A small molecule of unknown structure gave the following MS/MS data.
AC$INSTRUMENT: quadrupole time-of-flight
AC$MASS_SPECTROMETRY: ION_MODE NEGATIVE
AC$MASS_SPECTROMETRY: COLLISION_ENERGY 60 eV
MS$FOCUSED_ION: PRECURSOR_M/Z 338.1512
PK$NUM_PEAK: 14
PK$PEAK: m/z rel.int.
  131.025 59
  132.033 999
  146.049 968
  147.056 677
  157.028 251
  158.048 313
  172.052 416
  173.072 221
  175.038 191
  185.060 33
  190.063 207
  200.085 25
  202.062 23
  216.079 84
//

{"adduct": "[M-H]-", "formula": "C19H21N3O3", "smiles": "CC(NC(=O)c1ccc2[nH]c(=O)n(C)c2c1)C(O)Cc1ccccc1"}
